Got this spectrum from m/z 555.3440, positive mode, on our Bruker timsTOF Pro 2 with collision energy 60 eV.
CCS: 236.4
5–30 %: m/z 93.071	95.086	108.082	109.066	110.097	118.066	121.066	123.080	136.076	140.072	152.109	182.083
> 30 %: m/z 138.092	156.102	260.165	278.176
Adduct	[2M+H]+
Formula	C16H23NO3
Smiles	C1C(C(=O)O)C12CCN(C(=O)CC1=CCCCC1)CC2
Name	6-[2-(cyclohex-1-en-1-yl)acetyl]-6-azaspiro[2.5]octane-1-carboxylic acid
